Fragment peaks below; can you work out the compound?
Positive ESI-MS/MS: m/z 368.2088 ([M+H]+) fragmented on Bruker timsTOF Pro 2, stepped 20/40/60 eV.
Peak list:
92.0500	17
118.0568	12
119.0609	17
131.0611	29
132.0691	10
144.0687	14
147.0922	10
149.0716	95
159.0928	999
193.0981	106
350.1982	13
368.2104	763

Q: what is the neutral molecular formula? C20H25N5O2
Proposed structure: CC1Cc2c(C(=O)NCCc3nc4ccccc4n3C)nn(C)c2C(C)O1
